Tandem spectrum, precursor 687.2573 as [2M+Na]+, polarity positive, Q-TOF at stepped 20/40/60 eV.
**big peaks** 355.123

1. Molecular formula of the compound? C18H18F2N2O2
2. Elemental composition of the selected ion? C36H36F4N4NaO4+
